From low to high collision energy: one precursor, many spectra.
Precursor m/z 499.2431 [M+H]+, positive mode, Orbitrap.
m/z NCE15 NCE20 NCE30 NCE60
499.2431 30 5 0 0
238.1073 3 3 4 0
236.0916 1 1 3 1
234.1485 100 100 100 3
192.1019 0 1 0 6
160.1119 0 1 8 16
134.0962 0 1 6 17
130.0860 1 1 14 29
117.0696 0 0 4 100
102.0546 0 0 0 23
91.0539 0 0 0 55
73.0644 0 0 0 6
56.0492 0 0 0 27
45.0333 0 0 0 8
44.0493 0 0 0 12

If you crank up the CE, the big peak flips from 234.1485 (C14H20NO2+) to 117.0696 (C9H9+).
Fragments	234.1485 C14H20NO2+; 160.1119 C11H14N+; 134.0962 C9H12N+; 130.0860 C6H12NO2+; 117.0696 C9H9+; 102.0546 C4H8NO2+; 91.0539 C7H7+; 56.0492 C3H6N+
Formula	C27H34N2O7
Class	Organic acids and derivatives > Carboxylic acids and derivatives > Amino acids, peptides, and analogues
Smiles	CCOC(=O)C(CCc1ccccc1)NC(C)C(=O)N1Cc2cc(OC)c(OC)cc2CC1C(=O)O
Name	Moexipril
